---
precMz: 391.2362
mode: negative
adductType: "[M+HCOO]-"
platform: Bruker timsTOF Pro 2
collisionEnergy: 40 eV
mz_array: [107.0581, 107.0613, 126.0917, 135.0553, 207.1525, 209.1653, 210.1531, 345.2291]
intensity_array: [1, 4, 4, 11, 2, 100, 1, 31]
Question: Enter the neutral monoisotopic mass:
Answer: 346.2369
Question: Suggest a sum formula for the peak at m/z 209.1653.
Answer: C12H21N2O-
Question: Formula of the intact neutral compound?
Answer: C19H30N4O2
Question: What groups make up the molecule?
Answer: amide; piperidine; pyrazole
Question: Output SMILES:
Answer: Cc1n[nH]c(C)c1CC(=O)N1CCC(NC(=O)C2CCCCC2)CC1
Question: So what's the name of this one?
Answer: N-{1-[2-(3,5-dimethyl-1H-pyrazol-4-yl)acetyl]piperidin-4-yl}cyclohexanecarboxamide
